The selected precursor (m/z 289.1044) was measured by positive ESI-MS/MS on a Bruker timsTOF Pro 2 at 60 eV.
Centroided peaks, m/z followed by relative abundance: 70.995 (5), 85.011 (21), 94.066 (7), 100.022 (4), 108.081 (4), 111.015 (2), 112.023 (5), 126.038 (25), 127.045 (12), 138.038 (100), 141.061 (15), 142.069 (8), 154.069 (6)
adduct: [M+H]+
formula: C12H20N2O2S2
smiles: CC(C)c1nc(CCNS(=O)(=O)C2(C)CC2)cs1
